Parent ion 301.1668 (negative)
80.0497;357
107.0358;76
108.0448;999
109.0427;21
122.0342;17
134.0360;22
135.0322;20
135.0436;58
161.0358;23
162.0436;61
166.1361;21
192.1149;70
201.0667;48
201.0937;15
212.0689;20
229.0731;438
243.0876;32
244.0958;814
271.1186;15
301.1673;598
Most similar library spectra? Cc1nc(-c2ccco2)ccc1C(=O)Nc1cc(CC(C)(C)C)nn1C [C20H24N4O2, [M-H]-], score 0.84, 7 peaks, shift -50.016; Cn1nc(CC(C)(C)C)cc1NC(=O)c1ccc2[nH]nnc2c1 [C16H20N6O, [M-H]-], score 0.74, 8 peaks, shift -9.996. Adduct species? [M-H]-. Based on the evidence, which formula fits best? C16H22N4O2. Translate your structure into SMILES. Cc1cc(C(=O)Nc2cc(CC(C)(C)C)nn2C)cc(O)n1. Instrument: Bruker timsTOF Pro 2. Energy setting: 40 eV. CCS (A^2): 244.1.
